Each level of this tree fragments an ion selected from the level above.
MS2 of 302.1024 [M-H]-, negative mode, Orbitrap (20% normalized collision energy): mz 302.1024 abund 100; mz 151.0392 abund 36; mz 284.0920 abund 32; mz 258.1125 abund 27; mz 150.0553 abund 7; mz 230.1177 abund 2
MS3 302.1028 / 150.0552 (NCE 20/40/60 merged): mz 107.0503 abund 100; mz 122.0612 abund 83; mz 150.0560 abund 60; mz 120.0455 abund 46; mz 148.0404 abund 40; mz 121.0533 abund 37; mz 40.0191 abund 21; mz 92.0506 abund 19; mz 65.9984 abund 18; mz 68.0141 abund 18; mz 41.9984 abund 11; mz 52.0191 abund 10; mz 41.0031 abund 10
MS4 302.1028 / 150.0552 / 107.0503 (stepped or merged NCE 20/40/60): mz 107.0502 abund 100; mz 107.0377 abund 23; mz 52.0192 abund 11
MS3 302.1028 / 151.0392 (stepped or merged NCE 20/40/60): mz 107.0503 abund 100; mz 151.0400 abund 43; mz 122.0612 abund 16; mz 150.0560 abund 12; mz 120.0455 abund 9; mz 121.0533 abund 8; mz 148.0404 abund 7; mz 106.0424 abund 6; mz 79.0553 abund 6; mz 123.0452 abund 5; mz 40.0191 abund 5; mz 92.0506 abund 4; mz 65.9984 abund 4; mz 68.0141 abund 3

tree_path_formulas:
C16H16NO5-, minus C8H8O3 gives C8H8NO2-, minus CHNO gives C7H7O-
C16H16NO5-, minus C8H9NO2 gives C8H7O3-
Q: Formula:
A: C16H17NO5
Q: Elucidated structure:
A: Cc1cc2c(cc1NC(=O)C1CC=CCC1C(=O)O)OCO2
